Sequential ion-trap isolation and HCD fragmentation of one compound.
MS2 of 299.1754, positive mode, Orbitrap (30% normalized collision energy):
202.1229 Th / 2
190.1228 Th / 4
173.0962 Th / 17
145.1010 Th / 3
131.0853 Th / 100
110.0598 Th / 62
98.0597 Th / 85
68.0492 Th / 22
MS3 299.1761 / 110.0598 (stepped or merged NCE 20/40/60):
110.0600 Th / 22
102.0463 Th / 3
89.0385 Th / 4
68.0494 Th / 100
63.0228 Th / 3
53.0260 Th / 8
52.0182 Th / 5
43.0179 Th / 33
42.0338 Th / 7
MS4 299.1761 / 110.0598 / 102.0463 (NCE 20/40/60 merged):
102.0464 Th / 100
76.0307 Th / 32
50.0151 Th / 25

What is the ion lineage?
C18H23N2O2+, minus C12H15NO gives C6H8NO+
{"adduct": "[M+H]+", "formula": "C18H22N2O2", "smiles": "Cc1noc(C)c1CNC(=O)CC1CCCc2ccccc21"}
